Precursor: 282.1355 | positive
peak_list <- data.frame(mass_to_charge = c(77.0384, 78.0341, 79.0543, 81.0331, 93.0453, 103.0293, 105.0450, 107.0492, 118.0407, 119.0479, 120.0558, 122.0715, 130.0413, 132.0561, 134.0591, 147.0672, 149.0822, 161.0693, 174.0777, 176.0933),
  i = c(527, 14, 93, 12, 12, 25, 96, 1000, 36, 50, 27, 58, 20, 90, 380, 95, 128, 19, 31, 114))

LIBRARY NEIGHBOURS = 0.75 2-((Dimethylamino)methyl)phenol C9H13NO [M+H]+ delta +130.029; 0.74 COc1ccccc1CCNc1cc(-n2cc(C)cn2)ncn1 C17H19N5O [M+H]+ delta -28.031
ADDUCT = [M+H]+
FORMULA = C15H15N5O
SMILES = CN(Cc1ccc(O)cc1)c1ncnc2nc(N)ccc12
INSTRUMENT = Bruker timsTOF Pro 2
COLLISION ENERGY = 60 eV
CCS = 164.8
